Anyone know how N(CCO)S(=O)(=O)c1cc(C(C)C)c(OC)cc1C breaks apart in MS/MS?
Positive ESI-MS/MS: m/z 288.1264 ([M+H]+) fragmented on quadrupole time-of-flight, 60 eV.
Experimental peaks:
m/z 77.040 [27][C6H5+] 79.055 [23] 91.056 [93][C7H7+] 103.055 [26][C8H7+] 105.071 [100][C8H9+] 107.050 [3] 108.058 [5] 115.055 [68] 116.063 [40] 117.071 [44][C9H9+] 119.086 [8][C9H11+] 121.065 [7][C8H9O+] 127.055 [3][C10H7+] 128.063 [12][C10H8+] 129.070 [10][C10H9+] 131.087 [10][C10H11+] 133.066 [52] 135.081 [4] 147.081 [17][C10H11O+] 148.089 [10][C10H12O+]
CCS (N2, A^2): 176.8
